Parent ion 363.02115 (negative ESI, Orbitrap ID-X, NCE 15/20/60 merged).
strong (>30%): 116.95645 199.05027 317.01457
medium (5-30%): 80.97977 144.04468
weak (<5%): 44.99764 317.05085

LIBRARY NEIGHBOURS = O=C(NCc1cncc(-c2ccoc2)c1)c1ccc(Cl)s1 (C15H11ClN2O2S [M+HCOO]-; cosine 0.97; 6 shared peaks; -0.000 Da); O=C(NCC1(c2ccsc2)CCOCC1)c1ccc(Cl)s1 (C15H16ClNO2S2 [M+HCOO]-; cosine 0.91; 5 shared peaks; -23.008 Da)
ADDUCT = [M+HCOO]-
FORMULA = C15H11ClN2O2S
PRECURSOR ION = C16H12ClN2O4S-
NEUTRAL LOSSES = CH2O2 (formic acid from the adduct) to 317.01457
SMILES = O=C(NCc1ccnc(-c2ccco2)c1)c1ccc(Cl)s1
